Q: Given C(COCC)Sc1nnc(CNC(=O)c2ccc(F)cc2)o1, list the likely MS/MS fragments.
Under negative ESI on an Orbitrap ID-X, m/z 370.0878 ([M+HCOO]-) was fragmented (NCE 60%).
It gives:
  41.0028;40 C2HO-
  41.9980;999 CNO-
  43.0185;65 C2H3O-
  44.9977;421
  105.0374;125 C4H9OS-
